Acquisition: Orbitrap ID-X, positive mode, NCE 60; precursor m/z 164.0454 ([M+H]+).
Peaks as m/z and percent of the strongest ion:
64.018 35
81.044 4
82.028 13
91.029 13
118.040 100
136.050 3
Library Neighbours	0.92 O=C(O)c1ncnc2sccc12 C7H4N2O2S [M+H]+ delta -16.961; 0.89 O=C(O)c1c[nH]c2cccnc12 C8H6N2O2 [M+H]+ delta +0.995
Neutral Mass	163.0382
Formula	C7H5N3O2
Smiles	O=C(O)c1ncnc2[nH]ccc12
Name	7H-PYRROLO[2,3-D]PYRIMIDINE-4-CARBOXYLIC ACID
